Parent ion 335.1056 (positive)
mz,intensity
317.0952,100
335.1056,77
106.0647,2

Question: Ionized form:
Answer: [M+H]+
Question: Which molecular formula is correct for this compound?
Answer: C16H18N2O4S
Question: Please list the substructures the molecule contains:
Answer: carboxylic acid, sulfonamide, benzene ring, pyridine
Question: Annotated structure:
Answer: CCc1ccc(S(=O)(=O)NC(C)c2cccnc2)cc1C(=O)O
Question: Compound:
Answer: 2-ethyl-5-{[(1S)-1-(pyridin-3-yl)ethyl]sulfamoyl}benzoic acid
Question: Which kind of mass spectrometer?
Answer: Orbitrap ID-X
Question: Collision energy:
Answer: 20% (normalized)
